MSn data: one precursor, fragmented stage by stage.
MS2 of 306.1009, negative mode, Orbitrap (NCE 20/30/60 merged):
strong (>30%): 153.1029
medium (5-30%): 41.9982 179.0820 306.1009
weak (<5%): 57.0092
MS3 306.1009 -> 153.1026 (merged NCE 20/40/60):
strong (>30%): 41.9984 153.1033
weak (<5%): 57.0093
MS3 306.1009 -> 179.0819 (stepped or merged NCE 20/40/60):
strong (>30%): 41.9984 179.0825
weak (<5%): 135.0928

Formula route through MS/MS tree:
C15H17ClN3O2- -(C7H4ClNO)-> C8H13N2O-
C15H17ClN3O2- -(C6H6ClN)-> C9H11N2O2-
{"adduct": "[M-H]-", "formula": "C15H18ClN3O2", "smiles": "Clc1ccc(NC(=O)NNC(=O)C2C3CCCCC32)cc1"}
